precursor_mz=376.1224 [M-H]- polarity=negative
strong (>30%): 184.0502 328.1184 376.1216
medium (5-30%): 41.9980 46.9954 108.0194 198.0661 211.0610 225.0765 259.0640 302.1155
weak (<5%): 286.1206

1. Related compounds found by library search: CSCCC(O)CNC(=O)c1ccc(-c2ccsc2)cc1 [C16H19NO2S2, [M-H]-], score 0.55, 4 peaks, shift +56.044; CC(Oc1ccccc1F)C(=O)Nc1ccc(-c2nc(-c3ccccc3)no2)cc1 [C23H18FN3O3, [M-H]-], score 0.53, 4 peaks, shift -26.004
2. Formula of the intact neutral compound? C20H19N5OS
3. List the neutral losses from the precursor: CH4S (methanethiol) to 328.1184
4. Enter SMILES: CSc1nn(Cc2ccccc2)c(N)c1-c1nc(-c2cccc(C)c2)no1
5. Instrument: Orbitrap ID-X
6. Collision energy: 20% (normalized)
